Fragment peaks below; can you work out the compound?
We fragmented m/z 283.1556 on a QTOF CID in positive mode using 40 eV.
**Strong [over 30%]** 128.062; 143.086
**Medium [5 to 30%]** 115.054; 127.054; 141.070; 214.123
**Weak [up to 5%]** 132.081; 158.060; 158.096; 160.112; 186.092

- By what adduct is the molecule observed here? [M+H]+
- So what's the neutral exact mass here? 282.1481
- Any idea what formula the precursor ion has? C16H19N4O+
- For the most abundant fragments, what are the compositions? 214.123 C14H16NO+, 186.092 C12H12NO+, 143.086 C11H11+, 141.070 C11H9+, 132.081 C9H10N+, 128.062 C10H8+, 127.054 C10H7+, 115.054 C9H7+
- Interpret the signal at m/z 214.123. C14H16NO+
- The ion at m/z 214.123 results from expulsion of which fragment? C2H3N3
- Deduce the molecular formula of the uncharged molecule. C16H18N4O
- Compute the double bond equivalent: 10
- What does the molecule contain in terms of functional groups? amide; benzene ring
- Name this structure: 1-{2',3'-dihydro-1'H-spiro[cyclopropane-1,4'-isoquinolin]-2'-yl}-3-(1H-1,2,4-triazol-1-yl)propan-1-one
- Please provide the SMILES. O=C(CCn1cncn1)N1Cc2ccccc2C2(CC2)C1
